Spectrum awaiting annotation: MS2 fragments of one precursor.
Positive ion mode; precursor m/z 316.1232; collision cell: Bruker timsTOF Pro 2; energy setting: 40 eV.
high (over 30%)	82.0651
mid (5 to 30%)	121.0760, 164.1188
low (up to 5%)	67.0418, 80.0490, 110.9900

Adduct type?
[M+H]+
Monoisotopic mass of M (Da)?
315.1154
Which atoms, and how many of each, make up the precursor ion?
C15H18N5OS+
Which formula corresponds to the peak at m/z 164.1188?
C9H14N3+
Which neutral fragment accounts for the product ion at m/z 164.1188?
C6H4N2OS
MolecularFormula:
C15H17N5OS
rdbe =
10
What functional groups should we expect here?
tertiary amine; thiophene; pyrazole
Assigned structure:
Cc1cnn(C2CN(C(C)c3nnc(-c4cccs4)o3)C2)c1
